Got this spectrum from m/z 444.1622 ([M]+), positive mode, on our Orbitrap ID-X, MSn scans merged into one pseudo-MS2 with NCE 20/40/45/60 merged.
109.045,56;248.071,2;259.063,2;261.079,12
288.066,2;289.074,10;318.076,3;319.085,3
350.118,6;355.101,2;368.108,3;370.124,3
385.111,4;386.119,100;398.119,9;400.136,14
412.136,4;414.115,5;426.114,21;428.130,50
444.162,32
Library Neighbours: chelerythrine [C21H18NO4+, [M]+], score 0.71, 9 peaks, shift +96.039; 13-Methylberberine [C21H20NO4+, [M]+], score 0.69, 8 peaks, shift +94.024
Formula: C27H23FNO4+
Precursor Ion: C27H23FNO4+
Fragments: 428.130 C26H19FNO4+; 400.136 C25H19FNO3+; 386.119 C24H17FNO3+; 261.079 C17H11NO2+; 109.045 C7H6F+
Smiles: C1Cc2cc3c(cc2-c2c(Cc4ccccc4F)c4ccc(OC)c(OC)c4c[n+]21)OCO3
